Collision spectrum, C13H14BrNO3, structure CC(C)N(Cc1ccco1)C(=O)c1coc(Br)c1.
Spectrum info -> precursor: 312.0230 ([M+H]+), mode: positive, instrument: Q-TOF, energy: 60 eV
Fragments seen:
{"ms2": [[172.924, 32, "C5H2BrO2+"], [144.928, 22, "C4H2BrO+"], [116.934, 45, "C3H2Br+"], [81.034, 100, "C5H5O+"]]}
